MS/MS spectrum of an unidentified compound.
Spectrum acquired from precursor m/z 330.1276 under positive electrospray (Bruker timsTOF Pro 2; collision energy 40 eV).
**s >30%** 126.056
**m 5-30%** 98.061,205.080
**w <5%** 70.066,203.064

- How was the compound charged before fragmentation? [M+H]+
- Elemental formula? C17H19N3O2S
- Predicted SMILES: Cc1cc(C)cc(-n2ccnc2SCCN2C(=O)CCC2=O)c1
